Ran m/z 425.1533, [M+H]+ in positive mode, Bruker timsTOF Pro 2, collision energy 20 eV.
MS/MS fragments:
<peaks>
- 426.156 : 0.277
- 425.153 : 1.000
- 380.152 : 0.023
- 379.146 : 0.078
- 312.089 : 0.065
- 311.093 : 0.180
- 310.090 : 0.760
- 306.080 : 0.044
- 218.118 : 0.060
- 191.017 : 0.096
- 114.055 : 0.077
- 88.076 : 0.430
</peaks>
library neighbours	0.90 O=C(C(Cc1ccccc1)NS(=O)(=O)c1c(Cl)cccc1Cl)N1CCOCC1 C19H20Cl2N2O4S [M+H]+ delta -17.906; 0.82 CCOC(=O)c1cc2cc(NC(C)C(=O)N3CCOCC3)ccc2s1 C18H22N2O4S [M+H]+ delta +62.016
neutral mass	424.1457
formula	C23H24N2O4S
fragments	379.146 C22H23N2O2S+; 310.090 C18H16NO2S+; 218.118 C13H16NO2+; 191.017 C10H7O2S+; 114.055 C5H8NO2+; 88.076 C4H10NO+
smiles	O=C(C(Cc1ccccc1)NS(=O)(=O)c1ccc2ccccc2c1)N1CCOCC1
